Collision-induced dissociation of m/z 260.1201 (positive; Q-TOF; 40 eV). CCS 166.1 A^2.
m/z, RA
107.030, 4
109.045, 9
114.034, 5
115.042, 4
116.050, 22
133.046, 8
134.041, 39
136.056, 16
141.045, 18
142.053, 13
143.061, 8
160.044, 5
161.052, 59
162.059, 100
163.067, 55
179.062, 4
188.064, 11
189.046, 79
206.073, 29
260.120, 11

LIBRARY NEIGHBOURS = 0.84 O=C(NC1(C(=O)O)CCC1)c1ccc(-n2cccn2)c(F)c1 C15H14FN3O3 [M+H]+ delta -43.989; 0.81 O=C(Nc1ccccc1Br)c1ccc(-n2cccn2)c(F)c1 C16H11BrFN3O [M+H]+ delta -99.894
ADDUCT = [M+H]+
NEUTRAL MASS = 259.1121
CANDIDATE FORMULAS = C11H15F2N3O2 (-1.6 ppm), C14H14FN3O (+2.8 ppm), C12H19FNO2P (-3.6 ppm), C9H20F2NO3P (-8.0 ppm); 15 CHNOPSFCl formulas within 10 ppm
FORMULA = C14H14FN3O
PRECURSOR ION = C14H15FN3O+
GROUPS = amide, benzene ring, pyrazole, aryl fluoride
SMILES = O=C(NCC1CC1)c1ccc(-n2cccn2)c(F)c1
